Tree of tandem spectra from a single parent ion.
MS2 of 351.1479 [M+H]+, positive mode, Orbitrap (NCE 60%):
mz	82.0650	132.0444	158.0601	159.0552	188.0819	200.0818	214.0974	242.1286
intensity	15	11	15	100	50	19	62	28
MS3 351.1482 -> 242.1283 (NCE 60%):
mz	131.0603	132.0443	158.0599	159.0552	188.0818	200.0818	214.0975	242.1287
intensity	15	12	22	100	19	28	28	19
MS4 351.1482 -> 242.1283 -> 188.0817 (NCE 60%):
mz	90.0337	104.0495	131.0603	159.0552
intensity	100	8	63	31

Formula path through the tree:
C16H23N4O3S+ -(C2H7NO2S)-> C14H16N3O+ -(C4H6)-> C10H10N3O+
{"formula": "C16H22N4O3S", "smiles": "CN(C1CCCN(c2nc3ccccc3c(=O)n2C)C1)S(C)(=O)=O", "name": "N-methyl-N-[1-(3-methyl-4-oxo-3,4-dihydroquinazolin-2-yl)piperidin-3-yl]methanesulfonamide"}
